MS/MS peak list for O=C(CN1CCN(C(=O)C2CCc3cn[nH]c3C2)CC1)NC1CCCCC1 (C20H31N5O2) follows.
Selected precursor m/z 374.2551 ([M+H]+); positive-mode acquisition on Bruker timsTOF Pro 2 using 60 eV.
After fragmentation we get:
{"ms2": [[121.076, 100], [99.092, 55], [94.065, 22], [70.065, 8], [77.038, 6], [119.061, 6], [81.044, 4], [104.049, 4], [84.068, 3], [80.049, 3], [81.057, 3], [97.076, 3], [101.107, 2]]}
